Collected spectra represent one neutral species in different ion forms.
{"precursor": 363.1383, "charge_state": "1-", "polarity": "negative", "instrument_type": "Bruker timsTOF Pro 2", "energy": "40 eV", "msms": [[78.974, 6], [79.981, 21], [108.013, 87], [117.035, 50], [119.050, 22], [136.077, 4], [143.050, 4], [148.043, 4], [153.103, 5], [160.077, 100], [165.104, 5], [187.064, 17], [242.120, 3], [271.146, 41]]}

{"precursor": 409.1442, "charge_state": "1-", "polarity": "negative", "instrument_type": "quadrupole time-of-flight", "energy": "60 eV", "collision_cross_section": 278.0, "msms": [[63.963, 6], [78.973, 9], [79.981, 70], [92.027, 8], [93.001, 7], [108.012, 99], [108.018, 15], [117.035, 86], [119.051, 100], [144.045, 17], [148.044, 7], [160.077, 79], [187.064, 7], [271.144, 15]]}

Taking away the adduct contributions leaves 364.1456 from 363.1383 as [M-H]-, 364.1460 from 409.1442 as [M+HCOO]-.
Formula	C18H24N2O4S
Fragments	from the [M+HCOO]- precursor, 160.077 C10H10NO-, 119.051 C8H7O-, 117.035 C8H5O-, 108.012 C2H6NO2S-, 79.981 H2NO2S-
Smiles	N(C(=O)C1CCN(S(=O)(=O)CC)CC1)C(C)c1cc2ccccc2o1
